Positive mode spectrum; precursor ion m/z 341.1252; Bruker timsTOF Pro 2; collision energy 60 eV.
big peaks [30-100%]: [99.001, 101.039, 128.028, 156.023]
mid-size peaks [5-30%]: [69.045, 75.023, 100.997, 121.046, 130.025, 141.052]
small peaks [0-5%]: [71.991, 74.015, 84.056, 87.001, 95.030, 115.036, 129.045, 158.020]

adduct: [M+H]+
formula: C15H18F2N4OS
groups: amide, thioether, benzene ring, aryl fluoride
smiles: S(c1nnc(C)n1CC(=O)N(C)C)C(C)c1ccc(F)cc1F
